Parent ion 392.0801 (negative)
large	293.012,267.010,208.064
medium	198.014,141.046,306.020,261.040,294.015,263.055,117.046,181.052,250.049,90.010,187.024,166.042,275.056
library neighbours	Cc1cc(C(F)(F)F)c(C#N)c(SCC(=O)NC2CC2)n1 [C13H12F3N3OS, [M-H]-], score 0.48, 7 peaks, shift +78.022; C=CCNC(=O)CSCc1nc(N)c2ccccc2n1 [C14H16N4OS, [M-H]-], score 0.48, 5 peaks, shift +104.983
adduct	[M-H]-
formula	C17H14F3N5OS
fragments	293.012 C12H4F3N4S-; 263.055 C12H6F3N4-; 261.040 C12H4F3N4-
smiles	c1(C(F)(F)F)nc(SCC(=O)NCC=C)c2cnn(-c3ccccc3)c2n1
instrument	Bruker timsTOF Pro 2
collision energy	60 eV
ccs	182.5
